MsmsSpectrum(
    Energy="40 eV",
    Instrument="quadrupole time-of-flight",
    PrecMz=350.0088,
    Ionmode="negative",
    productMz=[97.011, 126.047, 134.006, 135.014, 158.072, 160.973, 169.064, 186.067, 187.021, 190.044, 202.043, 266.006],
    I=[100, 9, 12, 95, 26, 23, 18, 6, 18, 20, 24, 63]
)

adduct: [M-H]-
neutral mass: 351.0159
precursor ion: C11H10F2N3O4S2-
fragments: 266.006 C10H8N3O2S2-, 160.973 C5H5O2S2-, 126.047 C5H5FN3-
formula: C11H11F2N3O4S2
rdbe: 7
groups: carboxylic acid; aniline nitrogen; sulfonamide; thiophene; pyrazole
smiles: Cc1[nH]nc(C(F)F)c1NS(=O)(=O)c1cc(C(=O)O)sc1C
